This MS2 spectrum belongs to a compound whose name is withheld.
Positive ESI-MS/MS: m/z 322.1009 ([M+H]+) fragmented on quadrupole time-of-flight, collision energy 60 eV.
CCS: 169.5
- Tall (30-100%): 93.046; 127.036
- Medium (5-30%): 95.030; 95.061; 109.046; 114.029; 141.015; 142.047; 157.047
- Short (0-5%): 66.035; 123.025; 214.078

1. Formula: C15H13F2N3O3
2. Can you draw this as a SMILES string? COC(=O)C(NC(=O)c1cnc(C)cn1)c1cc(F)ccc1F
